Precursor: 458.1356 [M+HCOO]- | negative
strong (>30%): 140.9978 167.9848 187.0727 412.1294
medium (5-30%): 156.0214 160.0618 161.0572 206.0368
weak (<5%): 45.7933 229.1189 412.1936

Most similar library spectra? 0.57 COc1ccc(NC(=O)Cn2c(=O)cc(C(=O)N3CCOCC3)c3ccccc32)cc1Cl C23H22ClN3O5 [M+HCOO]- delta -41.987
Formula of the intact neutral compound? C19H20ClN7O2
Give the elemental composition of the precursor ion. C20H21ClN7O4-
Identify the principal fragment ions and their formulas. 412.1294 C19H19ClN7O2-; 156.0214 C7H7ClNO-
Which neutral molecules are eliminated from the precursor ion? CH2O2 (formic acid from the adduct) to 412.1294
Elucidated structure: C1(C(=O)Nc2cc(Cl)ccc2OC)CCCN(c2cc(-n3cncn3)ncn2)C1
Which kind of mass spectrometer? Orbitrap ID-X
Energy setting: merged NCE 15/20/60
